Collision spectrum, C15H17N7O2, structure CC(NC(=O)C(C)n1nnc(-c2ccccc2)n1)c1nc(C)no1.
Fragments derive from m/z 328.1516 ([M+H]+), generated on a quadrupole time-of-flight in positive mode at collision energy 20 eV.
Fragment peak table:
M/Z | Int. (%) | annotation
104.050 | 21 | 
111.056 | 100 | C5H7N2O+
113.071 | 7 | C5H9N2O+
138.067 | 11 | C6H8N3O+
145.077 | 63 | 
154.061 | 11 | C6H8N3O2+
163.087 | 26 | 
174.067 | 18 | 
182.093 | 15 | C8H12N3O2+
188.083 | 6 | 
188.119 | 21 | 
189.090 | 59 | 
214.098 | 12 | 
216.114 | 22 | 
272.151 | 72 | 
300.146 | 35 | 
